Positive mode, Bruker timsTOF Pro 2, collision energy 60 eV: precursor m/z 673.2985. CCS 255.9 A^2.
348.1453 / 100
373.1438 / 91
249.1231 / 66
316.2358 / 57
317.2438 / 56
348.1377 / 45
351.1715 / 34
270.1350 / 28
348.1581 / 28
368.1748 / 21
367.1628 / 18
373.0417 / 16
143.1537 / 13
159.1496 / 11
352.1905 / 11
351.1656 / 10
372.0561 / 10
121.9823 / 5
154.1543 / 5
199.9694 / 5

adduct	[2M+Na]+
formula	C17H19N5O2
precursor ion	C34H38N10NaO4+
smiles	C1C(c2noc(CC)n2)CCCN1C(=O)c1ccc(C#N)c(C)n1
